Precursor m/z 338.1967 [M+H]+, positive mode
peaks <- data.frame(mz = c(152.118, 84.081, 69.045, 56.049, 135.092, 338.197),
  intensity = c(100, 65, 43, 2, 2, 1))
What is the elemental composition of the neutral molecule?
C19H23N5O
Fragment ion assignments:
152.118 C8H14N3+, 84.081 C5H10N+, 69.045 C3H5N2+
Key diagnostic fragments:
84.081 = tetrahydropyridinium (piperidine type)
Enter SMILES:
O=C(NCCc1c[nH]c2ccccc12)N1CCCCC1c1ncc[nH]1
Which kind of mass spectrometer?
Orbitrap ID-X
Collision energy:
NCE 15/20/60 merged
